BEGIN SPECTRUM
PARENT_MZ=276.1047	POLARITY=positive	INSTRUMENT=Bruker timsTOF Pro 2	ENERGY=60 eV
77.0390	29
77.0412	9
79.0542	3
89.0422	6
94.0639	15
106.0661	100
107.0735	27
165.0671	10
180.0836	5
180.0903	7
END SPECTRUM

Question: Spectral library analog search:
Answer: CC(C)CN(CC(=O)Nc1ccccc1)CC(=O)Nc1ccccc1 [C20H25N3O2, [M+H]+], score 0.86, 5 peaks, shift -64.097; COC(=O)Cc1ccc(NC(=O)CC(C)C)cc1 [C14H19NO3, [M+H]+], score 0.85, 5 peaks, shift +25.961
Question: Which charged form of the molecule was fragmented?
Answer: [M+H]+
Question: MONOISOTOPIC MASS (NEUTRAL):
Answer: 275.0980
Question: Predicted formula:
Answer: C15H17NO2S
Question: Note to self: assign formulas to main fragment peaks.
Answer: 107.0735 C7H9N+, 106.0661 C7H8N+, 94.0639 C6H8N+, 79.0542 C6H7+, 77.0390 C6H5+
Question: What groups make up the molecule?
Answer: aniline nitrogen, sulfonamide, benzene ring
Question: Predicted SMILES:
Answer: c1(NS(=O)(=O)c2ccc(C)cc2C)ccccc1C
